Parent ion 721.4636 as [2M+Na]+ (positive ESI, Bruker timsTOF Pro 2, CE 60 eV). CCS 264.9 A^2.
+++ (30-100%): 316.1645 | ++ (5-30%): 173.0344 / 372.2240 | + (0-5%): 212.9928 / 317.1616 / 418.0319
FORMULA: C19H31N3O3
NAME: N-{[6-(tert-butoxy)pyridin-2-yl]methyl}-4-(methoxymethyl)azepane-1-carboxamide
SMILES: COCC1CCCN(C(=O)NCc2cccc(OC(C)(C)C)n2)CC1
